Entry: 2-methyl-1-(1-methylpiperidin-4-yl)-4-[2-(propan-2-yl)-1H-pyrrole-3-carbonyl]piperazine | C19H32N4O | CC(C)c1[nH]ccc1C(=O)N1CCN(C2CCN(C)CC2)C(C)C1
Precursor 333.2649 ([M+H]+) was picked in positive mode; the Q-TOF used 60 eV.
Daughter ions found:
136.0762 100
108.0815 71
93.0579 62
121.0528 32
98.0972 30
80.0501 30
68.0506 12
92.0503 8
70.0658 8
118.0660 6
94.0293 4
91.0547 4
107.0733 3
96.0812 3
